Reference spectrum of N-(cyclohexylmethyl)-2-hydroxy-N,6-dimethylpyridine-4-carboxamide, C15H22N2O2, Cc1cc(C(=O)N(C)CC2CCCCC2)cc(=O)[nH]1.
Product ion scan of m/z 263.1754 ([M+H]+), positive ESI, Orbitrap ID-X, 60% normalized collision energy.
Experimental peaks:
m/z;int;ion
44.0493;7;C2H6N+
55.0540;100;C4H7+
65.0383;19;C5H5+
69.0696;9;C5H9+
92.0492;22;C6H6N+
93.0332;10;C6H5O+
94.0648;24;C6H8N+
95.0852;8;C7H11+
97.1009;15;C7H13+
108.0442;6;C6H6NO+
109.0520;80;C6H7NO+
110.0598;81;C6H8NO+
121.0758;10;C7H9N2+
122.0598;46;
138.0548;8;C7H8NO2+
139.0865;6;C7H11N2O+
149.0709;51;C8H9N2O+
167.0816;31;C8H11N2O2+
263.1759;7;C15H23N2O2+
